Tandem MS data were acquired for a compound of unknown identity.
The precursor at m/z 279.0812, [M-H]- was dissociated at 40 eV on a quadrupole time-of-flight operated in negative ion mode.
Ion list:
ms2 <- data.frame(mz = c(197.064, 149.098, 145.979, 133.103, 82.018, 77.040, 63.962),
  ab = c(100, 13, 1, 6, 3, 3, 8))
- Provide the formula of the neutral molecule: C13H16N2O3S
- Molecular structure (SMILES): CC(C)(C)c1ccccc1S(=O)(=O)Nc1ccon1
